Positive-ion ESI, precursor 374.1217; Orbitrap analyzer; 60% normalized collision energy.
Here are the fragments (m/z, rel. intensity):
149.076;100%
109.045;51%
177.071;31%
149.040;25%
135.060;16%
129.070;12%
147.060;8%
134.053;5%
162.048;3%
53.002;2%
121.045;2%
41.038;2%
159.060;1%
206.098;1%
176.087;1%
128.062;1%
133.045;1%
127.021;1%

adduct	[M+H]+
formula	C20H20FNO3S
class	Thienopyridines
smiles	c1c(OC(C)=O)sc2c1CN(C(C(=O)C1CC1)c1ccccc1F)CC2
name	Prasugrel
